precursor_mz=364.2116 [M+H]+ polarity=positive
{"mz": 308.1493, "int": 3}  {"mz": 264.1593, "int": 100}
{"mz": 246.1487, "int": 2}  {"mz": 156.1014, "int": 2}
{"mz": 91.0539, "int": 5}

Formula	C20H29NO5
Fragments	308.1493 C16H22NO5+; 264.1593 C15H22NO3+; 91.0539 C7H7+
Diagnostic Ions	91.0539 = benzyl/tropylium
Groups	ester; alcohol; carbamate; benzene ring; pyrrolidine
Smiles	c1cccc(COC(=O)C(C)C(O)C2CCCN2C(=O)OC(C)(C)C)c1
Instrument	Orbitrap ID-X
Collision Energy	15% (normalized)
